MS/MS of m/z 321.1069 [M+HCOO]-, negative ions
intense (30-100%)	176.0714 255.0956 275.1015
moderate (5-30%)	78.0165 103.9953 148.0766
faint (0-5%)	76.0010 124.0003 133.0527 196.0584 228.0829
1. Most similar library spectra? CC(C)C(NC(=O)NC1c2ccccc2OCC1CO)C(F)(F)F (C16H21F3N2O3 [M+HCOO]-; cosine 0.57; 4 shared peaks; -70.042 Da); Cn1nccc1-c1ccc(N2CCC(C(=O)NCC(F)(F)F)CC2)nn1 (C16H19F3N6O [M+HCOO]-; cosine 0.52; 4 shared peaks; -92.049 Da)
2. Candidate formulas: C12H15F3N2O2 (+0.5 ppm), C13H19F2O2P (-1.4 ppm), C10H20N4OS2 (+3.1 ppm), C11H20ClF3O2 (-6.1 ppm), C6H18ClFN6O3 (-9.4 ppm); 23 CHNOPSFCl formulas within 10 ppm
3. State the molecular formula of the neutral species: C12H15F3N2O2
4. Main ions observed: 275.1015 C12H14F3N2O2-; 255.0956 C12H13F2N2O2-; 176.0714 C10H10NO2-; 148.0766 C9H10NO-; 78.0165 C2H2F2N-
5. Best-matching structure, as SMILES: C(NC(=O)NCc1ccccc1COC)C(F)(F)F
6. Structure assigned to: 1-{[2-(methoxymethyl)phenyl]methyl}-3-(2,2,2-trifluoroethyl)urea
7. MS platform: Bruker timsTOF Pro 2
8. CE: 20/40/60 eV combined
9. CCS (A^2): 169.2
